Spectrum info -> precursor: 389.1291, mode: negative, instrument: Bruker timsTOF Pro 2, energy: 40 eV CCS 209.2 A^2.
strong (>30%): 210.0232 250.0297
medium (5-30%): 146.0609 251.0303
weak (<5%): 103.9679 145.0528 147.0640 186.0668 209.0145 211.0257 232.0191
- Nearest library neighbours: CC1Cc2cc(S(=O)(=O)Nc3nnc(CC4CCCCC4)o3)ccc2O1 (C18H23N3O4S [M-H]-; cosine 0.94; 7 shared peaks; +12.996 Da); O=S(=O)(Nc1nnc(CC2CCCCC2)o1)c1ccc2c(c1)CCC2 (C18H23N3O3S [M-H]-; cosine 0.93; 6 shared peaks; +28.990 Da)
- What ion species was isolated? [M-H]-
- Formula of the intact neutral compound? C18H22N4O4S
- Product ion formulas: 210.0232 C9H8NO3S-; 146.0609 C9H8NO-
- What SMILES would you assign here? CN1C(=O)Cc2cc(S(=O)(=O)Nc3nnc(CC4CCCCC4)o3)ccc21
- Name: N-[5-(cyclohexylmethyl)-1,3,4-oxadiazol-2-yl]-1-methyl-2-oxo-2,3-dihydro-1H-indole-5-sulfonamide
